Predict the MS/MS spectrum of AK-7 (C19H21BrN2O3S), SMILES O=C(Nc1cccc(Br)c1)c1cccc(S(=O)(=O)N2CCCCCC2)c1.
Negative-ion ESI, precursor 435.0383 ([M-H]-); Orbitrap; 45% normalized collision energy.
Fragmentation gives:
162.0594	100	C6H12NO2S-
78.9187	53	Br-
272.9787	49	C13H8BrNO-
435.0364	37	C19H20BrN2O3S-
304.9682	11
64.9701	9	HO2S-
195.9399	7	C7H3BrNO-
108.0216	7
63.9623	6	O2S-
